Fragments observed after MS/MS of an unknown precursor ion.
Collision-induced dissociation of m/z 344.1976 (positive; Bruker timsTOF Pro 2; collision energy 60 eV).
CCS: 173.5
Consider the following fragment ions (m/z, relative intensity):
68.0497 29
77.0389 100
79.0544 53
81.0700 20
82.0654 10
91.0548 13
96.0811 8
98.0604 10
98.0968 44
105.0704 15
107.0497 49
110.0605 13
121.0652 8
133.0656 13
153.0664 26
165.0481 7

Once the [M+H]+ adduct is accounted for, M = 344.1976 - 1.0073 = 343.1903 Da.
We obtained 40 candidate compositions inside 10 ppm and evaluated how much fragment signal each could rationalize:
C16H26FN3O4 -1.2 ppm, 98%
C19H25N3O3 +2.1 ppm, 98%
C13H26N7O2P +5.1 ppm, 98%
C12H22FN9O2 +6.6 ppm, 98%
Result: C19H25N3O3 (+2.1 ppm, RDBE 9). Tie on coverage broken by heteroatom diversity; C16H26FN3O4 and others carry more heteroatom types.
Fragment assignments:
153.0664 C7H9N2O2+, loss of C12H17NO
110.0605 C6H8NO+, loss of C13H18N2O2
107.0497 C7H7O+, loss of C12H19N3O2
105.0704 C8H9+, loss of C11H17N3O3
98.0968 C6H12N+, loss of C13H14N2O3
81.0700 C6H9+, loss of C13H17N3O3
79.0544 C6H7+, loss of C13H19N3O3
77.0389 C6H5+, loss of C13H21N3O3; phenyl
68.0497 C4H6N+, loss of C15H20N2O3
Structural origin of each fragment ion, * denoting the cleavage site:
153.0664 *C(=O)NCc1c(C)noc1C
110.0605 *Cc1c(C)noc1C
107.0497 *COc1ccccc1
98.0968 *CC1CCN(*)CC1
Top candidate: N-[(3,5-dimethyl-1,2-oxazol-4-yl)methyl]-4-(phenoxymethyl)piperidine-1-carboxamide, C19H25N3O3, SMILES Cc1noc(C)c1CNC(=O)N1CCC(COc2ccccc2)CC1
